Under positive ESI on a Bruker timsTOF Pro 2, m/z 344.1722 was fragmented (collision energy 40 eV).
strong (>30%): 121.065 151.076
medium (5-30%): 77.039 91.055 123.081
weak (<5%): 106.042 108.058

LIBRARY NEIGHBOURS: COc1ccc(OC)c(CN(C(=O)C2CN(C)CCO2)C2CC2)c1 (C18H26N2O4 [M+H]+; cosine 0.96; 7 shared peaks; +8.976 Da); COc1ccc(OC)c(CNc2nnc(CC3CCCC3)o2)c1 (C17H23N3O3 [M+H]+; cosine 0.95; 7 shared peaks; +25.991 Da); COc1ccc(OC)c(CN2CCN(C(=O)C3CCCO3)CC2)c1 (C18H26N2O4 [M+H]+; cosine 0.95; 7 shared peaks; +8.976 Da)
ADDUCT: [M+H]+
CANDIDATE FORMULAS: C10H27ClN7O2P (-0.9 ppm), C17H21N5O3 (+1.4 ppm), C15H23F2N5S (+2.0 ppm), C16H25NO7 (+5.3 ppm), C14H31ClNO4P (-8.7 ppm); 43 CHNOPSFCl formulas within 10 ppm
FORMULA: C17H21N5O3
FRAGMENTS: 151.076 C9H11O2+; 123.081 C8H11O+; 121.065 C8H9O+; 91.055 C7H7+; 77.039 C6H5+
SMILES: COc1ccc(OC)c(CNC(=O)Nc2cc(C)n(CCC#N)n2)c1
NAME: 3-[1-(2-cyanoethyl)-5-methyl-1H-pyrazol-3-yl]-1-[(2,5-dimethoxyphenyl)methyl]urea
